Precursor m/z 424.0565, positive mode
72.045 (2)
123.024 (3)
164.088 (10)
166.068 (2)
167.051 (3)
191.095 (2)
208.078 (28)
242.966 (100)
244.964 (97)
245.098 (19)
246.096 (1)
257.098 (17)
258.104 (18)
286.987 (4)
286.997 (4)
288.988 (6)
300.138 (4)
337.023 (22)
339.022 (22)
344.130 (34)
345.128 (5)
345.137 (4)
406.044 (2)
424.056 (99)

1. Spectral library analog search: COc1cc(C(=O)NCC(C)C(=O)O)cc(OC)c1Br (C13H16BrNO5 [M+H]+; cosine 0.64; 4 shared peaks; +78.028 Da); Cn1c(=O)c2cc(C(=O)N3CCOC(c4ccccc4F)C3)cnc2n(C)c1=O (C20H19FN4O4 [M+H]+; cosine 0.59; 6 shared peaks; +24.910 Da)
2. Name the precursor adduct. [M+H]+
3. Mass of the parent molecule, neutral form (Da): 423.0481
4. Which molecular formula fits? C19H19BrFNO4
5. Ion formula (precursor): C19H20BrFNO4+
6. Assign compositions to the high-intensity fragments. 345.137 C19H20FNO4+; 344.130 C19H19FNO4+; 300.138 C18H19FNO2+; 208.078 C11H11FNO2+; 164.088 C10H11FN+
7. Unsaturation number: 10
8. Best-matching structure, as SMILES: COc1cc(C(=O)N2CCOC(c3ccc(F)cc3)C2)cc(OC)c1Br
9. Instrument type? Bruker timsTOF Pro 2
10. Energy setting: 20 eV
11. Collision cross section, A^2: 192.5
